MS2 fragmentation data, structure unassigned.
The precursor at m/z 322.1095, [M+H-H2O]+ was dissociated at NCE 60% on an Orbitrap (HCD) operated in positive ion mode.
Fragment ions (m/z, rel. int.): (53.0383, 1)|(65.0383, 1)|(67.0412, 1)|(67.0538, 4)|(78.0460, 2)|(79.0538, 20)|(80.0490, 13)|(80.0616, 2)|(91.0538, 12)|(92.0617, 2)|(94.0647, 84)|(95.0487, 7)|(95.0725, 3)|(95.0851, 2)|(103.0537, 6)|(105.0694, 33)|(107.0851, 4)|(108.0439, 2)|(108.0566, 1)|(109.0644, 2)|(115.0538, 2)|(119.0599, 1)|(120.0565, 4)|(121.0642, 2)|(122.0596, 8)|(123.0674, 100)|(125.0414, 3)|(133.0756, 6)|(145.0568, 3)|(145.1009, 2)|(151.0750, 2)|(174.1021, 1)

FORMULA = C16H21NO5S
SMILES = COc1cc(C)c(C)cc1S(=O)(=O)NCC(C)(O)c1ccco1
